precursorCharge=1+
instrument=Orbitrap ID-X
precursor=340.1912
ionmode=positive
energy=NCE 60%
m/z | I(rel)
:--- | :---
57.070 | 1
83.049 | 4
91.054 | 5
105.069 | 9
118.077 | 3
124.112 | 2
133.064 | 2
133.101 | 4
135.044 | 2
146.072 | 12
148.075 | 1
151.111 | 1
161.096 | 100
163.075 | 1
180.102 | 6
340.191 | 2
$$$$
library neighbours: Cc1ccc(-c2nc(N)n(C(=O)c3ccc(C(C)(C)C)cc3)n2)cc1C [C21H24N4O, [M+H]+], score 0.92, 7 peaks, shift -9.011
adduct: [M+H]+
candidate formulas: C13H27ClFN5O2 (+0.6 ppm), C21H25NO3 (+1.4 ppm), C15H31Cl2N3O (-1.5 ppm); 14 CHNOPSFCl formulas within 5 ppm
formula: C21H25NO3
fragments: 180.102 C10H14NO2+; 161.096 C11H13O+; 146.072 C10H10O+; 105.069 C8H9+; 91.054 C7H7+
smiles: CCCc1cc2c(cc1NC(=O)c1ccc(C(C)(C)C)cc1)OCO2
